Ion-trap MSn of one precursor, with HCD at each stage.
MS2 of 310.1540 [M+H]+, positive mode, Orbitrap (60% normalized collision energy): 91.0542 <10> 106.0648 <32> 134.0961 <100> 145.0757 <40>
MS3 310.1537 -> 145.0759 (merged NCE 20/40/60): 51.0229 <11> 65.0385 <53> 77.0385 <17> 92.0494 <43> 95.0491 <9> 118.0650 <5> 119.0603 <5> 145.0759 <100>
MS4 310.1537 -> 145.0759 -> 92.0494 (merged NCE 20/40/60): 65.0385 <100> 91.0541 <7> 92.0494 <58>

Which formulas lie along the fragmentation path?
C18H20N3O2+ -(C9H11NO2)-> C9H9N2+ -(C3H3N)-> C6H6N+
- What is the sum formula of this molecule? C18H19N3O2
- What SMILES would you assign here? CCN(C(=O)Cn1c(CO)nc2ccccc21)c1ccccc1
